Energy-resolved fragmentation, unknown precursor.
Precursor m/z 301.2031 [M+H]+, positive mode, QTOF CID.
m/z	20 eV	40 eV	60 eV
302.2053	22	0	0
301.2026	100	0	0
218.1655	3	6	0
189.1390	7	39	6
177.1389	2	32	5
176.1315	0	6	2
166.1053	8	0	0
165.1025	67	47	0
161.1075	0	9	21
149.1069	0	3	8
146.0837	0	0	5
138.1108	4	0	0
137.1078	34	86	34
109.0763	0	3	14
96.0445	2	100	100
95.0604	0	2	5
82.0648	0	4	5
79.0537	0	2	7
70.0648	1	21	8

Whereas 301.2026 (C17H25N4O+) is the most intense fragment under gentle conditions, 96.0445 (C5H6NO+) prevails under harsh ones.
- Assigned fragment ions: 189.1390 C12H17N2+; 177.1389 C11H17N2+; 165.1025 C9H13N2O+; 161.1075 C10H13N2+; 137.1078 C8H13N2+; 109.0763 C6H9N2+; 96.0445 C5H6NO+; 70.0648 C4H8N+
- Identify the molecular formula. C17H24N4O
- What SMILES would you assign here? Cc1cnc(CN2CCCC2c2nc3c(n2C)CCCC3)o1
